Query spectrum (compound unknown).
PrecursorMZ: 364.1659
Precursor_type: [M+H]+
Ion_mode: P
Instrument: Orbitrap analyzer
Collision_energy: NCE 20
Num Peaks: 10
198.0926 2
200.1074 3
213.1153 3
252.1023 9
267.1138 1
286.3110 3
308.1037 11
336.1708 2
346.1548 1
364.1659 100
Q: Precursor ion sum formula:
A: C21H22N3O3+
Q: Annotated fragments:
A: 308.1037 C17H14N3O3+, 252.1023 C16H14NO2+, 213.1153 C14H15NO+
Q: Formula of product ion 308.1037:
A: C17H14N3O3+
Q: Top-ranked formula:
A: C21H21N3O3
Q: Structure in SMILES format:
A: CC1(C)C=CN2C(=O)C3=CCCN3C(=O)C2CC12Nc1ccccc1C2=O
Q: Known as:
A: Austamide
